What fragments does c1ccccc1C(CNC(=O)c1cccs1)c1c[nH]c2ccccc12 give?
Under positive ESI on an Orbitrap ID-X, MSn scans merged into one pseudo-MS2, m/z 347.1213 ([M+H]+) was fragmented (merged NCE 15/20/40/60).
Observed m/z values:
> 30 %	230.0632, 220.1120, 110.9898, 103.0541
5–30 %	142.0651, 115.0542, 77.0385, 51.0229
